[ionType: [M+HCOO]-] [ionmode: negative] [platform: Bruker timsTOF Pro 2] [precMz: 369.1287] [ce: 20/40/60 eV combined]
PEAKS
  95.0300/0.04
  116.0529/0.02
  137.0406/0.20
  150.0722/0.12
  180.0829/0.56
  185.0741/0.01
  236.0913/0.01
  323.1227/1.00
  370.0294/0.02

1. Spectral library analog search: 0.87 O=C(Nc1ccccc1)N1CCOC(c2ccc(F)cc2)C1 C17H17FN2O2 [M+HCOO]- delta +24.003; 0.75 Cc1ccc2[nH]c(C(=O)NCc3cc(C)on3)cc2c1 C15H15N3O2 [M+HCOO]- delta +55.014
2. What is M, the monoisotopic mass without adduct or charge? 324.1308
3. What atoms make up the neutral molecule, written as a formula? C16H21FN2O2S
4. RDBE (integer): 7
5. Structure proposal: O=C(NC1CCSCC1)N1CCOC(c2cccc(F)c2)C1
